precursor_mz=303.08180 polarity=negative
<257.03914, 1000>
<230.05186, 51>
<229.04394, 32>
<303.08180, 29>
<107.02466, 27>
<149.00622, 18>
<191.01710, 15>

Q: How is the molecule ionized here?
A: [M-H]-
Q: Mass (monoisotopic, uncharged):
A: 304.0882
Q: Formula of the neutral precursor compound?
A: C15H16N2O3S
Q: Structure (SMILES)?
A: CCOC(=O)C(Sc1nc(=O)cc(C)[nH]1)c1ccccc1
Q: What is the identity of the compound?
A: ETHYL 2-[(4-HYDROXY-6-METHYLPYRIMIDIN-2-YL)SULFANYL]-2-PHENYLACETATE
Q: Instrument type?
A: Orbitrap ID-X
Q: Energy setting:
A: NCE 20%
